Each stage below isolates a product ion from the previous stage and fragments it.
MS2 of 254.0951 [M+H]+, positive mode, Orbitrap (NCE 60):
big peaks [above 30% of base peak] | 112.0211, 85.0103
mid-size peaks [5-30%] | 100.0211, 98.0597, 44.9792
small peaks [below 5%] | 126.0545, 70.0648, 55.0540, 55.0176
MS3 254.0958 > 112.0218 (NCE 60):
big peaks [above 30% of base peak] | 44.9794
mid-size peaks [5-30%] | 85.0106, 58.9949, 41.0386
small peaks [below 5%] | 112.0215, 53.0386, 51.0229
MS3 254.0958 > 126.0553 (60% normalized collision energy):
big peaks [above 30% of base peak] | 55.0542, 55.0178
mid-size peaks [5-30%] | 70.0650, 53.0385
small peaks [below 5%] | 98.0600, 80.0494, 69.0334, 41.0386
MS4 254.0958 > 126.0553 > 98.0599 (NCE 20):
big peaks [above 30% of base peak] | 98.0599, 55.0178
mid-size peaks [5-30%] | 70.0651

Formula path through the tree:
C11H16N3O2S+ -(C6H10N2O2)-> C5H6NS+
C11H16N3O2S+ -(C5H8N2S)-> C6H8NO2+ -(CO)-> C5H8NO+
Formula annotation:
C11H15N3O2S
Identify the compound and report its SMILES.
Cc1ncsc1CNC(=O)C1CCNC(=O)C1
